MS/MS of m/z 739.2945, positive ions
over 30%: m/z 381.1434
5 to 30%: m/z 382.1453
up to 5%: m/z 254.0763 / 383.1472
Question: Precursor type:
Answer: [2M+Na]+
Question: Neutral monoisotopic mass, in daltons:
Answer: 358.1529
Question: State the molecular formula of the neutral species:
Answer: C19H22N2O5
Question: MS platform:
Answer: Bruker timsTOF Pro 2
Question: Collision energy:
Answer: 60 eV
Question: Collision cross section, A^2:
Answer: 270.3
